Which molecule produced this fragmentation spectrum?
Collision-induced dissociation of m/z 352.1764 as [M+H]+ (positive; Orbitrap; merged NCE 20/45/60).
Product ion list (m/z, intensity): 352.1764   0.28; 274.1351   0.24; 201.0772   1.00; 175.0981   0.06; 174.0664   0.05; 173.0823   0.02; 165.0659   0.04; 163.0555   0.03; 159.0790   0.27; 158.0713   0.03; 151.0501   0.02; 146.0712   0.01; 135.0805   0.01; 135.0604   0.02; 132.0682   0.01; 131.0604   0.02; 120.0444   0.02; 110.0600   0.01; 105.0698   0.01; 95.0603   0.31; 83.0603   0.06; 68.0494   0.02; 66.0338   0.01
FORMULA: C19H21N5O2
SMILES: COc1cccc(CCNC(=O)NCc2ccc(-n3ccnc3)nc2)c1
